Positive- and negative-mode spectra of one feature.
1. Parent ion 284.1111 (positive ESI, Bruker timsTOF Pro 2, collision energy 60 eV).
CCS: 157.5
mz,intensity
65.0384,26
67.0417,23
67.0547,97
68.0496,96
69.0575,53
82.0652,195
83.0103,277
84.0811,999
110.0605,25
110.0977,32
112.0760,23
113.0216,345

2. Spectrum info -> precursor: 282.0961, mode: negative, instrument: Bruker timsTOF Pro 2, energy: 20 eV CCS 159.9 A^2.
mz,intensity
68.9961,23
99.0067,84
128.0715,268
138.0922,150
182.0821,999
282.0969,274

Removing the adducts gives 283.1038 from 284.1111 as [M+H]+; 283.1034 from 282.0961 as [M-H]-.
{"formula": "C11H16F3NO4", "fragments": "from the [M+H]+ precursor, 113.0216 C3H4F3O+, 84.0811 C5H10N+, 83.0103 C2H2F3+, 82.0652 C5H8N+, 67.0547 C5H7+", "smiles": "CC1(C(=O)O)CCN(C(=O)CCOCC(F)(F)F)C1"}
